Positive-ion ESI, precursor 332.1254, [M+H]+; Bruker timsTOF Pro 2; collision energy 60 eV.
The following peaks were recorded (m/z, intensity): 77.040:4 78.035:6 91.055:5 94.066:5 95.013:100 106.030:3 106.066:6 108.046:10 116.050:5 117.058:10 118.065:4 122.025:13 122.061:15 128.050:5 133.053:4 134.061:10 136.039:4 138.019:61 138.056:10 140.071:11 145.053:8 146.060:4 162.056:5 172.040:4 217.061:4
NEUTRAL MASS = 331.1168
PRECURSOR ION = C16H18N3O5+
FRAGMENTS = 140.071 C7H10NO2+; 138.056 C7H8NO2+; 138.019 C6H4NO3+; 134.061 C8H8NO+; 122.061 C7H8NO+; 122.025 C6H4NO2+; 108.046 C6H6NO+; 95.013 C5H3O2+
FORMULA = C16H17N3O5
RDBE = 10
GROUPS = amide, methoxy, pyridine, furan
SMILES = COc1ccc(C2OCCC2NC(=O)c2ccc(C(N)=O)o2)cn1
